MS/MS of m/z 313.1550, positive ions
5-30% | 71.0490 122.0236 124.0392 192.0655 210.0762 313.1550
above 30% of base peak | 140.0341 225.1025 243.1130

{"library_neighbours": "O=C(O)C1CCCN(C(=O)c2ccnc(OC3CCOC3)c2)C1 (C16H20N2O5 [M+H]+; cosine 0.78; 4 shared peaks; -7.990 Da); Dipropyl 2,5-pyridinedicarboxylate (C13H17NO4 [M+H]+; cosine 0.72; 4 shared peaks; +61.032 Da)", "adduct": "[M+H]+", "formula": "C18H20N2O3", "smiles": "Cc1ccc(NC(=O)c2cccnc2OC2CCOC2)cc1C", "instrument": "Orbitrap ID-X", "collision_energy": "20% (normalized)"}
